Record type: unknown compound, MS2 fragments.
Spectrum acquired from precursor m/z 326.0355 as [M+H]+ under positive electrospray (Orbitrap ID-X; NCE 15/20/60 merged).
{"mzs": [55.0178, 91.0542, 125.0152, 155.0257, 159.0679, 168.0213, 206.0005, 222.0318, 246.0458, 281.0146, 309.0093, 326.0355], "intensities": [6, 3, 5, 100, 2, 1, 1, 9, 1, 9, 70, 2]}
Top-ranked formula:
C13H12ClN3O3S
Predicted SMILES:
COc1ccc(Cl)cc1-c1cc(=O)[nH]c(=S)n1CC(N)=O
